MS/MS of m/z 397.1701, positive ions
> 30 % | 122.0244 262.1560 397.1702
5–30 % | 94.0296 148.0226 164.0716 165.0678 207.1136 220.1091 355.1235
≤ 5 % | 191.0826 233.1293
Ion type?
[M+H]+
Monoisotopic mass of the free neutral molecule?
396.1620
Determine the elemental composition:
C21H24N4O2S
Anyone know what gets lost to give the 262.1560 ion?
C7H5NS
Which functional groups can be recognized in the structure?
amide; tertiary amine; benzene ring; pyridine; piperazine; thiazole
Suggested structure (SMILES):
CC(C)Oc1cncc(C(=O)N2CCN(Cc3nc4ccccc4s3)CC2)c1
Instrument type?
Bruker timsTOF Pro 2
Collision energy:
stepped 20/40/60 eV
Collision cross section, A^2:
204.2
